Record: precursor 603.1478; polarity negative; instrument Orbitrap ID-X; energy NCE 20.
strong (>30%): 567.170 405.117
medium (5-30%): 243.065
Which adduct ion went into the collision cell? [M+Cl]-
Candidate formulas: C39H24N2O3 (-0.5 ppm), C23H27ClF6N6O2 (-0.7 ppm), C26H32O14 (-1.4 ppm), C23H30ClF5N6OS (-4.7 ppm); 338 CHNOPSFCl formulas within 5 ppm
Neutral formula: C26H32O14
Which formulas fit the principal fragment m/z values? 567.170 C26H31O14-
Which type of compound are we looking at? Stilbene glycosides
Biosynthetic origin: Shikimates and Phenylpropanoids / Stilbenoids
Substructure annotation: phenol; alcohol; glycoside; benzene ring
Putative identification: Mulberroside A
Translate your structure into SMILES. OCC1OC(Oc2cc(O)cc(C=Cc3ccc(OC4OC(CO)C(O)C(O)C4O)cc3O)c2)C(O)C(O)C1O
Genus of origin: Morus
